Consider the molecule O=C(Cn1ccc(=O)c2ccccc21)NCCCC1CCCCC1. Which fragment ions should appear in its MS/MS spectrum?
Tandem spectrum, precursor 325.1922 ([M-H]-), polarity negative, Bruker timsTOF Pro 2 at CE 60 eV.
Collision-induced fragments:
m/z=144.0457, I=100
m/z=158.0607, I=44
m/z=128.0512, I=32
m/z=157.0521, I=25
m/z=102.0350, I=16
m/z=130.0656, I=9
m/z=77.0409, I=4
Collision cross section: 184.1
